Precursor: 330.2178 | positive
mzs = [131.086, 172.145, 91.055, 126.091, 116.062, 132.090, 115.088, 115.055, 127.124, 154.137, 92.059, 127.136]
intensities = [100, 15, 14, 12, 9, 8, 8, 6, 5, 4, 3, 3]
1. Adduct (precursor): [M+H]+
2. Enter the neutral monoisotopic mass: 329.2103
3. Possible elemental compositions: C10H29FN7O2P (+0.3 ppm), C19H27N3O2 (+0.6 ppm), C16H28FN3O3 (-2.9 ppm), C17H26F3N3 (+8.0 ppm); 19 CHNOPSFCl formulas within 10 ppm
4. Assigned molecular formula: C19H27N3O2
5. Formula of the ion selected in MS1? C19H28N3O2+
6. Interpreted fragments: 172.145 C8H18N3O+; 131.086 C10H11+; 127.124 C7H15N2+; 126.091 C7H12NO+; 116.062 C9H8+; 115.088 C5H11N2O+; 115.055 C9H7+; 91.055 C7H7+
7. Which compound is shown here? N-(1,2,3,4-tetrahydronaphthalen-1-yl)-2-(2,2,4-trimethyl-3-oxopiperazin-1-yl)acetamide
8. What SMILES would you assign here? C1CN(C)C(=O)C(C)(C)N1CC(=O)NC1CCCc2ccccc21
9. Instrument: Bruker timsTOF Pro 2
10. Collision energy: 40 eV
11. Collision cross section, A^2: 242.1
